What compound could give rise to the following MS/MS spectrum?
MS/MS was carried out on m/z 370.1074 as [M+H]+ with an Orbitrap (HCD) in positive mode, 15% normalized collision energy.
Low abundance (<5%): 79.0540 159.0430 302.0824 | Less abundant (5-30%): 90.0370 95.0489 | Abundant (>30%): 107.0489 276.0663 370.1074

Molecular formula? C18H18F3NO2S. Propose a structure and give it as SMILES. C1CN(C(=O)Cc2ccc(C(F)(F)F)cc2)CCC(c2ccco2)S1.
